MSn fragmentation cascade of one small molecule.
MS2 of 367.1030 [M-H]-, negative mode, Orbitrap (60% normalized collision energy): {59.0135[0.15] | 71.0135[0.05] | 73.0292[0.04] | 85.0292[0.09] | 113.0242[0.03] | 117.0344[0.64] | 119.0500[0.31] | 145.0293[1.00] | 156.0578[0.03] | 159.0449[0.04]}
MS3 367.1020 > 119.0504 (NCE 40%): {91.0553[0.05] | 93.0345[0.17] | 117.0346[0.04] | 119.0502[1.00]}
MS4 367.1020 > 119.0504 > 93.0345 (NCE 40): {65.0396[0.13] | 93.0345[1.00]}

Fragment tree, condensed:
C17H19O9- -(C9H12O8)-> C8H7O- -(C2H2)-> C6H5O-
1. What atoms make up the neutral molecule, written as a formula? C17H20O9
2. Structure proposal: CC(=O)OC1C(O)C(CO)OC(O)C1OC(=O)C=Cc1ccc(O)cc1
